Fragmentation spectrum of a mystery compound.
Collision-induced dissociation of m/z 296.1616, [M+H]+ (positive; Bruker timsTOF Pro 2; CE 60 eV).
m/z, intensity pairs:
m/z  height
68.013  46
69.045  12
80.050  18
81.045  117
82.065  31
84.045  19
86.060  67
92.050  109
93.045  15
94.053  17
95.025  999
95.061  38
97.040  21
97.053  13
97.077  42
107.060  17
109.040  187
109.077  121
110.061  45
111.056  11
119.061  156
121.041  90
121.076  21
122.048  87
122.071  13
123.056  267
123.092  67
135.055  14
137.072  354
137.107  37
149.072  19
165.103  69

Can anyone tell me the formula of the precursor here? C14H22N3O4+. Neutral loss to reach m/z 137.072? C7H13NO3. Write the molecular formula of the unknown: C14H21N3O4. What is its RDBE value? 6. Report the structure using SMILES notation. CCn1cc(C(=O)N2CCOC(C(=O)O)C2)c(C(C)C)n1.
